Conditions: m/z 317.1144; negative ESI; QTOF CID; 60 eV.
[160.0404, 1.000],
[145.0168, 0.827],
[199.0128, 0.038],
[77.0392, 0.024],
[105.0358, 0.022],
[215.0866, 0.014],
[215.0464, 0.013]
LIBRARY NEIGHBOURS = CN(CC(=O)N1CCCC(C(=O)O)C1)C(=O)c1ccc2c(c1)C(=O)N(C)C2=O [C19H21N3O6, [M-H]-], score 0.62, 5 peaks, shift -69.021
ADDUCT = [M-H]-
FORMULA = C16H18N2O5
GROUPS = carboxylic acid; amide; imide; benzene ring
SMILES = CC(C)CC(NC(=O)c1ccc2c(c1)C(=O)N(C)C2=O)C(=O)O
NAME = (2R)-4-methyl-2-[(2-methyl-1,3-dioxo-2,3-dihydro-1H-isoindol-5-yl)formamido]pentanoic acid
